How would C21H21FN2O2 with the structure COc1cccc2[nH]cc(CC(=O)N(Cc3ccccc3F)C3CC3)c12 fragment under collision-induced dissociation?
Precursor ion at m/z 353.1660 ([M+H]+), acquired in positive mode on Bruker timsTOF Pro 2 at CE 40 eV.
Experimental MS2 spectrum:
103.055 2
109.045 63
117.058 3
130.066 34
132.082 14
160.076 100
166.103 9
268.114 3
